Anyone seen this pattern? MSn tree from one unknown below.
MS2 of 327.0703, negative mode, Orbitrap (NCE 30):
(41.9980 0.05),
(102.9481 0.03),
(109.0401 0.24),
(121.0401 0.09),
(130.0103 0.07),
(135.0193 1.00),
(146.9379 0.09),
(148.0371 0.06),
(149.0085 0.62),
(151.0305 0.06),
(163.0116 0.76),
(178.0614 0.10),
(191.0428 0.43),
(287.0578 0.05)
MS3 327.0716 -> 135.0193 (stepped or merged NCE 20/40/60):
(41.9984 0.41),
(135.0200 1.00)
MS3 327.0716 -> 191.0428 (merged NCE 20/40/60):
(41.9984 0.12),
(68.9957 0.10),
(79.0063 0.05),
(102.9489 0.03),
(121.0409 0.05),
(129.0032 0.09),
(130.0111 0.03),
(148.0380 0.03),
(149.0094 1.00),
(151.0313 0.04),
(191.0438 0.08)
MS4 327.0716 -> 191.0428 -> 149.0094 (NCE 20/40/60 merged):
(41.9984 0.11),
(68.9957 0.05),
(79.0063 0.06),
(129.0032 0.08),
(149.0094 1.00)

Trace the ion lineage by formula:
C13H10F3N4O3- -(C7H7F3N2O)-> C6H3N2O2-
- Ionized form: [M-H]-
- Identify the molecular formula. C13H11F3N4O3
- SMILES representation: CC(C(=O)Nc1ncccc1O)n1nc(C(F)(F)F)ccc1=O
